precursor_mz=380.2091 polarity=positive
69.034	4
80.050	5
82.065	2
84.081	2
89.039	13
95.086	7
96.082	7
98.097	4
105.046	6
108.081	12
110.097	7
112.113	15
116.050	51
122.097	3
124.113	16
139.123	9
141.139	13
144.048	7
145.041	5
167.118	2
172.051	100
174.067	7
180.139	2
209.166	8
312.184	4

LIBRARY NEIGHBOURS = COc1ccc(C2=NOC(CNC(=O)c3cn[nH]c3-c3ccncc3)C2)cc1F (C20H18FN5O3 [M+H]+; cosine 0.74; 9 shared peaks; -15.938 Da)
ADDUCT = [M+H]+
NEUTRAL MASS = 379.2008
FORMULA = C21H25N5O2
PRECURSOR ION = C21H26N5O2+
SMILES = O=C(c1c[nH]nc1-c1ccncc1)N1CCC2(CCCN(C(=O)C3CC3)C2)C1
INSTRUMENT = Bruker timsTOF Pro 2
COLLISION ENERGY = 60 eV
CCS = 190.1
